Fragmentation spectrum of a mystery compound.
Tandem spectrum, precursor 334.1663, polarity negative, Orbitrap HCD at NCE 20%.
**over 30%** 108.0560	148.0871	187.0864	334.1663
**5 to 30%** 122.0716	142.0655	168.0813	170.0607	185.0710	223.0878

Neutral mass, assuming [M-H]-: 334.1663 + 1.0073 = 335.1736 Da.
Got 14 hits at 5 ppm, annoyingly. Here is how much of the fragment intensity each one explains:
C14H21F4N5 +0.8 ppm, 71%
C11H25N7O3S -1.1 ppm, 81%
C19H21N5O -3.1 ppm, 95%
C11H23ClFN9 -3.9 ppm, 93%
Most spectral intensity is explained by C19H21N5O; it sits at -3.1 ppm with RDBE 12.
With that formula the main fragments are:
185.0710 C11H9N2O-, loss of C8H11N3
148.0871 C8H10N3-, loss of C11H10N2O
142.0655 C10H8N-, loss of C9H12N4O
122.0716 C6H8N3-, loss of C13H12N2O
108.0560 C5H6N3-, loss of C14H14N2O
Structural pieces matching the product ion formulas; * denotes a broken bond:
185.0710 *N(C)C(=O)Cc1c[nH]c2ccccc12
148.0871 *C1CN(c2ccc(C)nn2)C1
108.0560 *N(*)c1ccc(C)nn1
Answer: 2-(1H-indol-3-yl)-N-methyl-N-[1-(6-methylpyridazin-3-yl)azetidin-3-yl]acetamide; C19H21N5O; Cc1ccc(N2CC(N(C)C(=O)Cc3c[nH]c4ccccc34)C2)nn1
